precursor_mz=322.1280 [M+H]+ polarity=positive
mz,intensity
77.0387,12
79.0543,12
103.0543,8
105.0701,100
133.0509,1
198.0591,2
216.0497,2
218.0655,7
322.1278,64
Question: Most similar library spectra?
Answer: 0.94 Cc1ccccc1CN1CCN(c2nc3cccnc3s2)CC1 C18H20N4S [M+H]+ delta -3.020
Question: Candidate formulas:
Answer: C15H14F3N5 (+1.8 ppm), C13H20FNO7 (-5.2 ppm), C17H15N5O2 (-5.8 ppm), C14H18F3NO4 (+6.0 ppm), C10H20F4N3O2P (-6.9 ppm); 45 CHNOPSFCl formulas within 10 ppm
Question: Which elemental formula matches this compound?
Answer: C15H14F3N5
Question: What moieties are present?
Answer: benzene ring; imidazole; pyrimidine; trifluoromethyl
Question: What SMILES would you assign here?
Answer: Cc1ccc(CN(C)c2nc(C(F)(F)F)nc3[nH]cnc23)cc1
Question: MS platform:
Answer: Bruker timsTOF Pro 2
Question: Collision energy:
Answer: stepped 20/40/60 eV
Question: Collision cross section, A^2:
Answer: 167.6
